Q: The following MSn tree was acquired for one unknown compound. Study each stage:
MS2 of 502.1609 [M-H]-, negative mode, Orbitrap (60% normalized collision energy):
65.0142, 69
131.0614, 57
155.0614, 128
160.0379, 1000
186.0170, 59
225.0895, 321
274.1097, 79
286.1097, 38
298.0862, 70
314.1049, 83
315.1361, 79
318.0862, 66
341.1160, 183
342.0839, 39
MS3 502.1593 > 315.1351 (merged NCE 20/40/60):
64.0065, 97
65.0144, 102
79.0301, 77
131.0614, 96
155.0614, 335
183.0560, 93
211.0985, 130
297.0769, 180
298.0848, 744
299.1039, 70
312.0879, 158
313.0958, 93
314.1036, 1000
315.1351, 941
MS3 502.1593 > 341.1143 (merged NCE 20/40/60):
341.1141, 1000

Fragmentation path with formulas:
C26H19F3N7O- -(C8H4F3NO)-> C18H15N6-
{"formula": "C26H20F3N7O", "class": "Anilides", "smiles": "c1(C(=O)Nc2cccc(C(F)(F)F)c2)ccc(C)c(Nc2nc(-c3cccnc3)nc3c2cnn3C)c1", "name": "NVP-BHG712"}
